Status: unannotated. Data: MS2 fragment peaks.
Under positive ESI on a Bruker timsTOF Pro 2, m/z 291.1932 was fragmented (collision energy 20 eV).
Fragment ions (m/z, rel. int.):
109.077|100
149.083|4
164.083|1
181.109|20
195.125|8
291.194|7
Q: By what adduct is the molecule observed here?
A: [M+H]+
Q: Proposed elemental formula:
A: C14H22N6O
Q: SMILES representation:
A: COC1CC(c2nc(C)n[nH]2)N(Cc2cnn(C)c2C)C1
